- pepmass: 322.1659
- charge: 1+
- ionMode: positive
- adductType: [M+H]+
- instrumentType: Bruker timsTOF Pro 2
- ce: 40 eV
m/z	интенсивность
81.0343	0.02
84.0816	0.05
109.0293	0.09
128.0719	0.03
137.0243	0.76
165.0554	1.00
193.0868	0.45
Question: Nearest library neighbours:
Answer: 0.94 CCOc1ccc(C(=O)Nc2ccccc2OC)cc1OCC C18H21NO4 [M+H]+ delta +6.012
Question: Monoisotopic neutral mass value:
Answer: 321.1576
Question: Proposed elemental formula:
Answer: C17H23NO5
Question: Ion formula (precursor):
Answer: C17H24NO5+
Question: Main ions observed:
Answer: 193.0868 C11H13O3+; 165.0554 C9H9O3+; 137.0243 C7H5O3+
Question: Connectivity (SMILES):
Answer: C1N(C(=O)c2ccc(OCC)c(OCC)c2)CCC1(C)C(=O)O
